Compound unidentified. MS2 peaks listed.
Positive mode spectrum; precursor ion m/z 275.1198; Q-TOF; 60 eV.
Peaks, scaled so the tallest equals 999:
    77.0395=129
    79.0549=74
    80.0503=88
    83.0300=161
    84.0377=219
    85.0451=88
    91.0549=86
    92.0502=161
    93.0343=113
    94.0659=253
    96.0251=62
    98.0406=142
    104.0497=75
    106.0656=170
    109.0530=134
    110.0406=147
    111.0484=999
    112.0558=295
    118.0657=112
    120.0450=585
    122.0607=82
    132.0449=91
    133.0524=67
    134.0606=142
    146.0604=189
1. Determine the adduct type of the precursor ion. [M+H]+
2. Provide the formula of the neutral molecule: C15H15FN2O2
3. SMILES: OCC1CN(Cc2cncc(F)c2)c2ccccc2O1
